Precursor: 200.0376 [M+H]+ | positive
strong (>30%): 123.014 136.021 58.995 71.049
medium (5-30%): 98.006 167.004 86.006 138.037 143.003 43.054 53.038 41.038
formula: C8H9NO3S
fragments: 136.021 C7H6NS+; 123.014 C6H5NS+; 71.049 C4H7O+
smiles: O=C(O)c1cnc(C2CCCO2)s1
instrument: Orbitrap ID-X
collision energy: NCE 60
